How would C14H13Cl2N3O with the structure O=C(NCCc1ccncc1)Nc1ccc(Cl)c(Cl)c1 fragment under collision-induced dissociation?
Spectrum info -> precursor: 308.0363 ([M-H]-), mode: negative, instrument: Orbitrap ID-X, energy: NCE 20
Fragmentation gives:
strong (>30%): 41.9980 159.9717
medium (5-30%): 202.9775
